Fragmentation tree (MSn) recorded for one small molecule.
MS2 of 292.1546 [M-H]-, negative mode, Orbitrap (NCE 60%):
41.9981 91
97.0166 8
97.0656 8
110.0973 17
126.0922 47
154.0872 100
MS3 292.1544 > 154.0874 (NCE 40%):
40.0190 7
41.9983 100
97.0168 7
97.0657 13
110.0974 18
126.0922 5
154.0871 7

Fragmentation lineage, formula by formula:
C16H22NO4- -(C8H10O2)-> C8H12NO2-
- Write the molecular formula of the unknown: C16H23NO4
- 2D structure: c1cc(O)ccc1CC(NC(=O)CCCCC)C(=O)OC
- What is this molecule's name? Defensamide
